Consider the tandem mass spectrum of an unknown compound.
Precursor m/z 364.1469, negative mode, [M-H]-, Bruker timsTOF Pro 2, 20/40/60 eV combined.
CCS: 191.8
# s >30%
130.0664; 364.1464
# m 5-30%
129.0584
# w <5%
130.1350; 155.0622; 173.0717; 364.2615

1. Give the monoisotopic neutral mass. 365.1540
2. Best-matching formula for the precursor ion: C21H19FN3O2-
3. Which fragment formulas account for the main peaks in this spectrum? 130.0664 C9H8N-; 129.0584 C9H7N-
4. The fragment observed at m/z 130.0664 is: C9H8N-
5. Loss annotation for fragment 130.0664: C12H11FN2O2
6. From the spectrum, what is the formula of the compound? C21H20FN3O2
7. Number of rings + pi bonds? 13
8. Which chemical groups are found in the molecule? amide; lactam; benzene ring; indole; aryl fluoride
9. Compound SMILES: Cc1[nH]c2ccccc2c1C(=O)NC1CCN(Cc2ccc(F)cc2)C1=O
